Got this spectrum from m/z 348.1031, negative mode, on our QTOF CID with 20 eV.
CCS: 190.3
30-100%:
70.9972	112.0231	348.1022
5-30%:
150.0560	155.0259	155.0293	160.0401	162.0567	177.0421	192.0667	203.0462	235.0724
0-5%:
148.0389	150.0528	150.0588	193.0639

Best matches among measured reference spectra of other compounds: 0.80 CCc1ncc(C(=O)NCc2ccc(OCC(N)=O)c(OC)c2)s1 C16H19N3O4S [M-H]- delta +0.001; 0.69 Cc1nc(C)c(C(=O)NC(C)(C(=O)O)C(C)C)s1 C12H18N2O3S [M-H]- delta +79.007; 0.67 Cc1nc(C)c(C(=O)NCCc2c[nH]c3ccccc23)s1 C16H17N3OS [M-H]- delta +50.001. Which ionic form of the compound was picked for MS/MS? [M-H]-. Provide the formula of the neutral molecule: C16H19N3O4S. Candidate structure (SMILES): c1c(CNC(=O)c2sc(C)nc2C)ccc(OCC(N)=O)c1OC.
